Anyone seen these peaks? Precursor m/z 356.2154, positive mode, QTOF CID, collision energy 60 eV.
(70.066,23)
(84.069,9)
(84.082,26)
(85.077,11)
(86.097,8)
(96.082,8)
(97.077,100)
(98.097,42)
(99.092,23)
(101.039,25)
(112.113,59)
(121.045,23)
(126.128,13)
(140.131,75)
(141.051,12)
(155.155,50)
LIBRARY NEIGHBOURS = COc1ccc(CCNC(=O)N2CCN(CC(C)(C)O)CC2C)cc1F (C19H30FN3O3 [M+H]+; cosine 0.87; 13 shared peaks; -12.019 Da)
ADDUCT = [M+H]+
NEUTRAL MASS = 355.2071
FORMULA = C18H27F2N3O2
FRAGMENTS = 155.155 C9H19N2+, 140.131 C8H16N2+, 112.113 C7H14N+, 98.097 C6H12N+, 97.077 C5H9N2+
SMILES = CC1CN(CC(C)(C)O)CCN1C(=O)NCCc1cc(F)ccc1F
NAME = N-[2-(2,5-difluorophenyl)ethyl]-4-(2-hydroxy-2-methylpropyl)-2-methylpiperazine-1-carboxamide
